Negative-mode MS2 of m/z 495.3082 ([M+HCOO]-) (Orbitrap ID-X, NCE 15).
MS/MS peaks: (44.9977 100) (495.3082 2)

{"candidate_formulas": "C18H42N8O3S (-0.1 ppm), C21H38F4N6 (+1.3 ppm), C26H38N6O (-1.6 ppm), C25H42F4O2 (-4.7 ppm); 24 CHNOPSFCl formulas within 5 ppm", "formula": "C26H38N6O", "precursor_ion": "C27H39N6O3-", "groups": "amide, tertiary amine, benzene ring, piperidine, pyrimidine", "smiles": "CCCNc1cc(N2CCC(CCC(=O)NCCN3CCc4ccccc4C3)CC2)ncn1", "name": "3-{1-[6-(PROPYLAMINO)PYRIMIDIN-4-YL]PIPERIDIN-4-YL}-N-[2-(1,2,3,4-TETRAHYDROISOQUINOLIN-2-YL)ETHYL]PROPANAMIDE"}
